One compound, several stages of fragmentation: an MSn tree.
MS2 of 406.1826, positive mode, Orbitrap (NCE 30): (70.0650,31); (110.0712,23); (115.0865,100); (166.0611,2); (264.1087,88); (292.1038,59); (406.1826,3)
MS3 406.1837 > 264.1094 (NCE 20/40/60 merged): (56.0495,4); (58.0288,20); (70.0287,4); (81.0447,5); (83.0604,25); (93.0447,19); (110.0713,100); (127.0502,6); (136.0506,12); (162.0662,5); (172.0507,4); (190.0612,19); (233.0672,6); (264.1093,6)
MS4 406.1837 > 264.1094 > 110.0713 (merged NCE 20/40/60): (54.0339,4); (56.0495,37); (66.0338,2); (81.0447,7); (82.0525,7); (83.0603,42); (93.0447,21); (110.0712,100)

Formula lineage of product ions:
C17H24N7O5+ -(C6H10N2O2)-> C11H14N5O3+ -(C6H6N2O3)-> C5H8N3+
adduct	[M+H]+
formula	C17H23N7O5
class	Organic acids and derivatives > Carboxylic acids and derivatives > Amino acids, peptides, and analogues
smiles	CN1C(=O)CC(C(=O)NC(Cc2cnc[nH]2)C(=O)N2CCCC2C(N)=O)NC1=O
name	Taltirelin
